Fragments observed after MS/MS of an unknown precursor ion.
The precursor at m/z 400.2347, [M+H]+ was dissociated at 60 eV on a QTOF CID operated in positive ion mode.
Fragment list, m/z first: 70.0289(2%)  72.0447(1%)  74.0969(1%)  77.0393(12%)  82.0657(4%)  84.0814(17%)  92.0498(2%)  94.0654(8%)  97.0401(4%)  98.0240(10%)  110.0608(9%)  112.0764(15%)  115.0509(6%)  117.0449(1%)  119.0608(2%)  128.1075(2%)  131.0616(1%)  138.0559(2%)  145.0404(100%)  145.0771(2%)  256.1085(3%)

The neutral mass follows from [M+H]+ as 400.2347 - 1.0073 = 399.2274 Da.
At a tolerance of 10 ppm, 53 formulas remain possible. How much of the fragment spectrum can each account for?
C12H31FN9O3P +0.7 ppm, 98%
C21H29N5O3 +1.0 ppm, 100%
C18H30FN5O4 -1.9 ppm, 99%
C15H30N9O2P +3.5 ppm, 99%
C16H29F4N5O2 +4.2 ppm, 96%
Best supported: C21H29N5O3, mass error +1.0 ppm, RDBE 10.
Explaining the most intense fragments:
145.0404 C8H5N2O+, loss of C13H25N3O2
115.0509 C4H7N2O2+, loss of C17H23N3O
112.0764 C6H10NO+, loss of C15H20N4O2
110.0608 C6H8NO+, loss of C15H22N4O2
98.0240 C4H4NO2+, loss of C17H26N4O
94.0654 C6H8N+, loss of C15H22N4O3
84.0814 C5H10N+, loss of C16H20N4O3; tetrahydropyridinium (piperidine type)
82.0657 C5H8N+, loss of C16H22N4O3
77.0393 C6H5+, loss of C15H25N5O3; phenyl
Bond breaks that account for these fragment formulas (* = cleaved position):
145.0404 *c1nc(-c2ccccc2)no1
115.0509 *NC(=O)CCNC(*)=O
112.0764 *CC(=O)NC(C)CC
110.0608 *C(=O)N1CCC(*)CC1
So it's CCC(C)NC(=O)CCNC(=O)N1CCC(c2nc(-c3ccccc3)no2)CC1, which fits C21H29N5O3.
